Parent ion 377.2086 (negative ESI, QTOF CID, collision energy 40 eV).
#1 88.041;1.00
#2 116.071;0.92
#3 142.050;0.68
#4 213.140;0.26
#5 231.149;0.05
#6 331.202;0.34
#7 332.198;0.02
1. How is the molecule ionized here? [M+HCOO]-
2. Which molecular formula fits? C19H28N2O3
3. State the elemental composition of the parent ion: C20H29N2O5-
4. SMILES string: O=C(NCC1(O)CCOC1)NCC1(Cc2ccccc2)CCCC1
